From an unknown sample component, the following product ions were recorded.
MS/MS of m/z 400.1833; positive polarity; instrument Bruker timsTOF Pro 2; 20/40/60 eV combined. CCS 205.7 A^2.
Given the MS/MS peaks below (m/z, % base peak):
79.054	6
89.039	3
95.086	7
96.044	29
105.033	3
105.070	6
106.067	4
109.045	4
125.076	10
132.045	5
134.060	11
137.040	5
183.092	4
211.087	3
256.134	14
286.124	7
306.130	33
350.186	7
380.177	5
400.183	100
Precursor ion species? [M+H]+
Provide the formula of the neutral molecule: C22H23F2N3O2
Key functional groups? amide, benzene ring, pyridine
Annotated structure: O=C(Nc1ccncc1)c1ccc(CNC(=O)C2CCCC3(C2)CC3(F)F)cc1
Compound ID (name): 1,1-difluoro-N-({4-[(pyridin-4-yl)carbamoyl]phenyl}methyl)spiro[2.5]octane-5-carboxamide
